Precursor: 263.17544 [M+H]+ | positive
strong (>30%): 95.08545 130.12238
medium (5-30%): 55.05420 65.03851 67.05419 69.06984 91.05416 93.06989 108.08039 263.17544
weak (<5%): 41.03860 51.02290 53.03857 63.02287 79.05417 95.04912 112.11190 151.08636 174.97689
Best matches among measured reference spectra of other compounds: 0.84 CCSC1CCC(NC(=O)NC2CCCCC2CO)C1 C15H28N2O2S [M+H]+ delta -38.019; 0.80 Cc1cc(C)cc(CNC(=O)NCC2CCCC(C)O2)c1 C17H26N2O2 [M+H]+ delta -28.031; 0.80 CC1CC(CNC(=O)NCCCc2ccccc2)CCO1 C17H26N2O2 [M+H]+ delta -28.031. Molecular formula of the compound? C15H22N2O2. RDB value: 6. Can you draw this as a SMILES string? O=C(NCc1ccccc1)NC1CCCCC1CO. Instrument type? Orbitrap ID-X, MSn scans merged into one pseudo-MS2. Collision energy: stepped or merged NCE 20/30/40/60.
